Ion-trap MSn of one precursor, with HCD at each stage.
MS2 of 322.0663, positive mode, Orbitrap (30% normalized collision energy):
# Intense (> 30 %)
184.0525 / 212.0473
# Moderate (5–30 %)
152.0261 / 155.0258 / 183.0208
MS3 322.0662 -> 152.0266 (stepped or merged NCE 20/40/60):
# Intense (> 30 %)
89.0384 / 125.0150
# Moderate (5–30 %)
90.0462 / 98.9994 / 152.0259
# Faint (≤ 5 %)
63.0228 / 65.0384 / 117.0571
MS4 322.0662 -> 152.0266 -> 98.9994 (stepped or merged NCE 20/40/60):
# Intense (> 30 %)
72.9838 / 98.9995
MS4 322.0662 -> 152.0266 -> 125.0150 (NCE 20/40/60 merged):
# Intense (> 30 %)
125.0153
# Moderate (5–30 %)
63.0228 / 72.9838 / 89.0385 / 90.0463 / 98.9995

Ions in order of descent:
C16H17ClNO2S+ -(C8H10O2S)-> C8H7ClN+ -(C3H3N)-> C5H4Cl+
C16H17ClNO2S+ -(C8H10O2S)-> C8H7ClN+ -(CHN)-> C7H6Cl+
- What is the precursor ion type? [M+H]+
- Neutral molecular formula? C16H16ClNO2S
- Which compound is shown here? clopidogrel
- Which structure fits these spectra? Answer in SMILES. COC(=O)C(c1ccccc1Cl)N1CCc2sccc2C1
